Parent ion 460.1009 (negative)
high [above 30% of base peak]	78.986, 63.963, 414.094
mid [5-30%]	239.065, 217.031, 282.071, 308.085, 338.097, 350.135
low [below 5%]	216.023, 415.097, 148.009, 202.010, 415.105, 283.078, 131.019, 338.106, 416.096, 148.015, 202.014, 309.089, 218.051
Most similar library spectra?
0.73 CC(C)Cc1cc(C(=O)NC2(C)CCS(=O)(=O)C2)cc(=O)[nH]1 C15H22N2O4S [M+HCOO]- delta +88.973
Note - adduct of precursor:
[M+HCOO]-
Molecular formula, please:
C20H21N3O3S2
Which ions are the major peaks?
414.094 C20H20N3O3S2-; 282.071 C15H12N3OS-; 239.065 C14H11N2S-; 78.986 CH3O2S-; 63.963 O2S-
In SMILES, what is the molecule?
n1(Cc2ccccc2)cc(C(=O)NC2(C)CCS(=O)(=O)C2)c(-c2cccs2)n1
MS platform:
Bruker timsTOF Pro 2
Which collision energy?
40 eV
Collision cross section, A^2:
211.8
